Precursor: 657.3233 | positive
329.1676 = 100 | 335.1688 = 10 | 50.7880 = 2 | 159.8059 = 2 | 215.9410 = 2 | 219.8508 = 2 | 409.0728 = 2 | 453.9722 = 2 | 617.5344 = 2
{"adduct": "[2M+H]+", "formula": "C19H21FN2O2", "instrument": "Bruker timsTOF Pro 2", "collision_energy": "60 eV", "ccs": "263.5"}
